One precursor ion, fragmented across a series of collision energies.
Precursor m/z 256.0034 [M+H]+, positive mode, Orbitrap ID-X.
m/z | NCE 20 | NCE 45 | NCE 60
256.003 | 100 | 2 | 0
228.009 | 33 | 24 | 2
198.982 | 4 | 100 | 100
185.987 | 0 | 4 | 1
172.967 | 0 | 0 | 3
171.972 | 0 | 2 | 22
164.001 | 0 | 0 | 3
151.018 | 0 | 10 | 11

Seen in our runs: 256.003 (C10H8Cl2N3O+) tops the low-energy scan, 198.982 (C8H5Cl2N2+) tops the high-energy scan.
1. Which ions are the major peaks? 228.009 C9H8Cl2N3+; 198.982 C8H5Cl2N2+; 171.972 C7H4Cl2N+; 151.018 C8H6ClN+
2. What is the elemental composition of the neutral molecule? C10H7Cl2N3O
3. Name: anagrelide
4. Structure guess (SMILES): O=C1CN2Cc3c(ccc(Cl)c3Cl)NC2=N1
